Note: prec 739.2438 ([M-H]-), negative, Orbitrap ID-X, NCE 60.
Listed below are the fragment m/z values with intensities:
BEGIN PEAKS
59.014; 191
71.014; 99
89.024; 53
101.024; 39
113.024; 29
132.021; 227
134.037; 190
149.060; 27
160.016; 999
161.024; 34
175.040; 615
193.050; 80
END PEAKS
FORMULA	C34H44O18
GROUPS	ester; phenol; alcohol; methoxy; glycoside; benzene ring
SMILES	COc1cc(C=CC(=O)OC(C)(C)C(OC2OC(CO)C(O)C(O)C2O)C(=O)OCc2ccc(OC3OC(CO)C(O)C(O)C3O)cc2)ccc1O
